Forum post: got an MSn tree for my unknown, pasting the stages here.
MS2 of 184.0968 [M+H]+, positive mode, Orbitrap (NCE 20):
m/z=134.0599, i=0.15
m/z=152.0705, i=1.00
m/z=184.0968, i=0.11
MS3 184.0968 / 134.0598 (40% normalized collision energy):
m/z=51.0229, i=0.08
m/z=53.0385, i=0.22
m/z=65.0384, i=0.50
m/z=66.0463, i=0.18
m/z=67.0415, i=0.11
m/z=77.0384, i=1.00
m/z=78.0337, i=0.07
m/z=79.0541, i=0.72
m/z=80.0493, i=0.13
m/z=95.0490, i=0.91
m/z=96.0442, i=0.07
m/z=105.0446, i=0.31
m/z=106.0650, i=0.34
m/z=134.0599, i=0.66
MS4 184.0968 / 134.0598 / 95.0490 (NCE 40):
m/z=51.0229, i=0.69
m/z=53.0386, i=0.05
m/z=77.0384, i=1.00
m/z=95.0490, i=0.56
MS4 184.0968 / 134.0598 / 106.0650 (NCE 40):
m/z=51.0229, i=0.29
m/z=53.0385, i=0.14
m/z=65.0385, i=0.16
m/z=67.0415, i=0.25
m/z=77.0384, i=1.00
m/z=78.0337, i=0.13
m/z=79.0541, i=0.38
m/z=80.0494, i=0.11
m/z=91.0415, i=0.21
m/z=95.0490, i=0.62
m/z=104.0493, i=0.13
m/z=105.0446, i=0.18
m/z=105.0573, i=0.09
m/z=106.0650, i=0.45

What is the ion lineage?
C9H14NO3+, minus CH6O2 gives C8H8NO+, minus C2HN gives C6H7O+
C9H14NO3+, minus CH6O2 gives C8H8NO+, minus CO gives C7H8N+
formula: C9H13NO3
class: Pyridines and derivatives
smiles: COCc1c(CO)cnc(C)c1O
name: Ginkgotoxin
